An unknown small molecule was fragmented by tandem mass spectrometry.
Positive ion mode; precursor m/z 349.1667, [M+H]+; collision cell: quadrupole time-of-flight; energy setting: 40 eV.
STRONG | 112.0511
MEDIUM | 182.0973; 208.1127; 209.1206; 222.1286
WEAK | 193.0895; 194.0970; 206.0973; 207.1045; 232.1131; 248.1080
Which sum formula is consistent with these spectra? C20H20N4O2
Can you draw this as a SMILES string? Cn1cnn(CC(=O)N2CCCc3cc(-c4ccccc4)ccc32)c1=O
